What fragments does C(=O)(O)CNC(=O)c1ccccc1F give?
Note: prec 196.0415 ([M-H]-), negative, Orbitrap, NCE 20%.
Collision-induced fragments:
ProductMz & height & Ion \\
196.0407 & 64.2 & C9H7FNO3- \\
176.0347 & 15.3 & C9H6NO3- \\
152.0510 & 40.8 & C8H7FNO- \\
148.0398 & 6.5 & C8H6NO2- \\
132.0449 & 73.0 & C8H6NO- \\
102.0344 & 18.2 & C7H4N- \\
95.0297 & 100.0 & C6H4F- \\
92.0501 & 7.7 & C6H6N- \\
